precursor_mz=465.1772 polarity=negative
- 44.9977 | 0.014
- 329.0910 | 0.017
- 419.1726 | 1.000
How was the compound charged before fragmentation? [M+HCOO]-
Uncharged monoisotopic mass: 420.1798
Which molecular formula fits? C23H24N4O4
Precursor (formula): C24H25N4O6-
Which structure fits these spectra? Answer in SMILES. O=C(Cn1cc(-c2ccccc2)c(N2CCOCC2)n1)Nc1ccc2c(c1)OCCO2
MS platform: Orbitrap ID-X
CE: NCE 15
